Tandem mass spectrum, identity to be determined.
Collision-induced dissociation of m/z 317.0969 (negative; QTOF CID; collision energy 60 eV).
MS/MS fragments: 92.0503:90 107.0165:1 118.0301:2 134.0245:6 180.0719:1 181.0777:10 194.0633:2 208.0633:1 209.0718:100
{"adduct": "[M-H]-", "formula": "C16H18N2O3S", "name": "6-methyl-N-[2-(propane-2-sulfonyl)phenyl]pyridine-3-carboxamide", "smiles": "Cc1ccc(C(=O)Nc2ccccc2S(=O)(=O)C(C)C)cn1"}
